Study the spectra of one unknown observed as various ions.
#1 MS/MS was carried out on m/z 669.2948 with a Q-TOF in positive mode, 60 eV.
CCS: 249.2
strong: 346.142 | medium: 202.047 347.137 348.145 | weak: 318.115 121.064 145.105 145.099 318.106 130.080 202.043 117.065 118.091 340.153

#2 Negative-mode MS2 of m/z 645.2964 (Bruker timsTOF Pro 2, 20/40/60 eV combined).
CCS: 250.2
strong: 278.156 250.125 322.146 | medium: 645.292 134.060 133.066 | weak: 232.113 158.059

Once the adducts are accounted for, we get 323.1528 from 669.2948 as [2M+Na]+; 323.1518 from 645.2964 as [2M-H]-.
What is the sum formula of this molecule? C20H21NO3. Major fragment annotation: from the [2M-H]- precursor, 322.146 C20H20NO3-; 278.156 C19H20NO-; 250.125 C17H16NO-; 134.060 C8H8NO-. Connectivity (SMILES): Cc1ccccc1C1(NC(=O)c2cccc(CC(=O)O)c2)CCC1.
